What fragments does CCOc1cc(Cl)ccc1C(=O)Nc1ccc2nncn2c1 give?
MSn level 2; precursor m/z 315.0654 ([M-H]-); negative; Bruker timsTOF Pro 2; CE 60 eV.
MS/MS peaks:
msms = [(116.025,38),(126.996,210),(132.044,115),(133.052,1000),(151.991,88),(159.031,117),(193.051,34)]
Collision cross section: 173.9
